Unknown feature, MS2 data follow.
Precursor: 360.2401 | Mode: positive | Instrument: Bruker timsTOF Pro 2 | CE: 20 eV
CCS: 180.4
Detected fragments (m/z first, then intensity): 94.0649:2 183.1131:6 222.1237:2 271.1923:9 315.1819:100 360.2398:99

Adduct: [M+H]+
Neutral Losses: C2H7N (dimethylamine or ethylamine) to 315.1819
Formula: C19H29N5O2
Smiles: CN(C)C(=O)N1CCC(C(=O)N2CCN(Cc3cccnc3)CC2)CC1
